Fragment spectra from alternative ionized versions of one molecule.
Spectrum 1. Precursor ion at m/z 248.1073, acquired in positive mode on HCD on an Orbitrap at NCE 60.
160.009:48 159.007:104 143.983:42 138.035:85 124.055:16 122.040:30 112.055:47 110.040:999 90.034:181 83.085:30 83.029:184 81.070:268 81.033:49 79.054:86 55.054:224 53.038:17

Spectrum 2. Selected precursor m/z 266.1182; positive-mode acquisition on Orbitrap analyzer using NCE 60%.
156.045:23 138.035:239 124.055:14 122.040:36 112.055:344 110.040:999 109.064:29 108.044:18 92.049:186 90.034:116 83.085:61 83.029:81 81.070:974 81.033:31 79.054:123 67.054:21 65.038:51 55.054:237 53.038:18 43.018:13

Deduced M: 265.1106 from 248.1073 as [M+H-H2O]+, 265.1109 from 266.1182 as [M+H]+.
Give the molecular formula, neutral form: C14H16FNO3. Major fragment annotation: from the [M+H]+ precursor, 138.035 C7H5FNO+, 112.055 C6H7FN+, 110.040 C6H5FN+, 81.070 C6H9+, 55.054 C4H7+. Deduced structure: O=C(O)C1CCCCC1C(=O)Nc1ccccc1F.
